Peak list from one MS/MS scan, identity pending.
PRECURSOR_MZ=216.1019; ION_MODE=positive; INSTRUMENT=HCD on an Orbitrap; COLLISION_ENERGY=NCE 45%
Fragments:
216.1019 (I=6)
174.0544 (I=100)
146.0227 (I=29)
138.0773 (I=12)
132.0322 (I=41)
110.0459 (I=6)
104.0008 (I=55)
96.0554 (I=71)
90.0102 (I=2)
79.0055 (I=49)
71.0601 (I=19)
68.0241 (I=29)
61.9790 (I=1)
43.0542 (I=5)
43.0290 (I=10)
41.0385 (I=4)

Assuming [M+H]+, subtracting the adduct gives 216.1019 - 1.0073 = 215.0946 Da for the neutral.
Of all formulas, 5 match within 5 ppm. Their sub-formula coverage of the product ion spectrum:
C13H13NO2 0.0 ppm, 37%
C5H15ClFN5O -1.4 ppm, 12%
C6H13N7S -3.2 ppm, 36%
C8H14ClN5 +4.0 ppm, 100%
The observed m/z 146.0227 matches C3H5ClN5+, which is contained in C8H14ClN5 and absent from C13H13NO2.
The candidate C8H14ClN5 wins on explained fragment intensity; error +4.0 ppm, RDBE 4.
Assign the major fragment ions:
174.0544 C5H9ClN5+, loss of propene (C3H6)
146.0227 C3H5ClN5+, loss of C5H10
138.0773 C5H8N5+, loss of C3H7Cl
110.0459 C3H4N5+, loss of C5H11Cl
43.0542 C3H7+, loss of C5H8ClN5
41.0385 C3H5+, loss of C5H10ClN5
Here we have atrazine, C8H14ClN5, whose SMILES is CCNc1nc(Cl)nc(NC(C)C)n1.
Can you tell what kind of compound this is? 1,3,5-triazines
